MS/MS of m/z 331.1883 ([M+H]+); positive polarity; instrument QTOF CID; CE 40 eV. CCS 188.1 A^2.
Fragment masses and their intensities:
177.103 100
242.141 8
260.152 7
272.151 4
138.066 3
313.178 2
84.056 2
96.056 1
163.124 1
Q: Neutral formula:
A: C16H22N6O2
Q: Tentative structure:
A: NC(=O)CCn1ccc(NC(=O)c2cc(C3CCCCC3)n[nH]2)n1
Q: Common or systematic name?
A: N-[1-(2-carbamoylethyl)-1H-pyrazol-3-yl]-3-cyclohexyl-1H-pyrazole-5-carboxamide
